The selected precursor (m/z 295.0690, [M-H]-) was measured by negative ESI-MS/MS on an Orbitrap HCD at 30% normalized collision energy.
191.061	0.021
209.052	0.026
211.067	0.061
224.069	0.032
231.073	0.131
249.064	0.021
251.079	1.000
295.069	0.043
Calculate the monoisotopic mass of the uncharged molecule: 296.0773. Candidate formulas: C10H18FN2O3PS (+1.0 ppm), C9H14F2N4O3S (+2.7 ppm), C14H11F3N2O2 (-3.3 ppm), C7H16F4N4S2 (+3.5 ppm); 27 CHNOPSFCl formulas within 5 ppm. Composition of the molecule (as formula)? C14H11F3N2O2. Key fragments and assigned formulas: 251.079 C13H10F3N2-; 231.073 C13H9F2N2-; 211.067 C13H8FN2-. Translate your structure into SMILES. Cc1c(Nc2ncccc2C(=O)O)cccc1C(F)(F)F. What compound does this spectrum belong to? Flunixin.
